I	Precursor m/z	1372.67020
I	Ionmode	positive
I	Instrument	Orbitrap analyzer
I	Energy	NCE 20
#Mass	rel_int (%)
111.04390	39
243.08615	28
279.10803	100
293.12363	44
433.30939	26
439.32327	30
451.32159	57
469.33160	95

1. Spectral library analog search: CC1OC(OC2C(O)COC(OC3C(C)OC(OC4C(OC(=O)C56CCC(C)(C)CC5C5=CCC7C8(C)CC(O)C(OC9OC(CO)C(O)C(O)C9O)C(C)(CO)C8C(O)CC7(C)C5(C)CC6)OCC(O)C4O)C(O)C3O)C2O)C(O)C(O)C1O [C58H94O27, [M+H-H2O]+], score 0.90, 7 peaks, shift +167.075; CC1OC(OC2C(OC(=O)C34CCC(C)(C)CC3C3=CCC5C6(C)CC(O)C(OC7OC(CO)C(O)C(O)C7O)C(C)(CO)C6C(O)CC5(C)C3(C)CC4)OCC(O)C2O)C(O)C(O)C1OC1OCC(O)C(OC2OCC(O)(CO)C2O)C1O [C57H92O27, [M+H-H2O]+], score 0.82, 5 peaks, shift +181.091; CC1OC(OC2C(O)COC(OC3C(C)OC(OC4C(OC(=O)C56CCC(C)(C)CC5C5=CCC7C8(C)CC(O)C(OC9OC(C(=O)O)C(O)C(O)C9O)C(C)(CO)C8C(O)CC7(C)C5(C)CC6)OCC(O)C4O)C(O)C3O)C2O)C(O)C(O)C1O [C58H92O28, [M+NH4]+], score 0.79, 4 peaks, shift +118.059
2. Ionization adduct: [M+NH4]+
3. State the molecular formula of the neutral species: C63H102O31
4. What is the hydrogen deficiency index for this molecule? 13
5. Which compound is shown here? Mi-saponin B
6. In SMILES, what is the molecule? CC1OC(OC2C(O)COC(OC3C(C)OC(OC4C(OC(=O)C56CCC(C)(C)CC5C5=CCC7C8(C)CC(O)C(OC9OC(CO)C(O)C(O)C9O)C(C)(CO)C8C(O)CC7(C)C5(C)CC6)OCC(O)C4O)C(O)C3OC3OCC(O)(CO)C3O)C2O)C(O)C(O)C1O
7. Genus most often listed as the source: Madhuca
